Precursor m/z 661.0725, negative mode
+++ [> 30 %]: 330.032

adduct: [2M-H]-
neutral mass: 331.0394
formula: C12H14ClN3O4S
precursor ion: C24H27Cl2N6O8S2-
instrument: Bruker timsTOF Pro 2
collision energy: 20 eV
ccs: 224.1
